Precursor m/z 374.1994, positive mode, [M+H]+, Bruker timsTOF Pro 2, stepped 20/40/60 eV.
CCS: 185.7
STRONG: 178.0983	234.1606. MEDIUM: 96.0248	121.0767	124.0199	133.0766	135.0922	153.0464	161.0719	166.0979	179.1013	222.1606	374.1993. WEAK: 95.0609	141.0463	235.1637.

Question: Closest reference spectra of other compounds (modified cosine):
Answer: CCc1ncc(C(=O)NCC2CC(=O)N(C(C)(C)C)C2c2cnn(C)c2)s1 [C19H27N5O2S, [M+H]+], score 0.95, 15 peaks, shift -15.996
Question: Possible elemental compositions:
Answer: C19H24FN5O2 (+1.9 ppm), C22H31NS2 (+6.2 ppm), C24H24FN3 (-8.8 ppm); 53 CHNOPSFCl formulas within 10 ppm
Question: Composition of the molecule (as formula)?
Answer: C19H24FN5O2
Question: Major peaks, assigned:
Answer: 234.1606 C13H20N3O+; 153.0464 C7H6FN2O+; 133.0766 C8H9N2+; 124.0199 C6H3FNO+; 96.0248 C5H3FN+
Question: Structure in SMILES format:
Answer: Cn1cc(C2C(CNC(=O)c3ncccc3F)CC(=O)N2C(C)(C)C)cn1
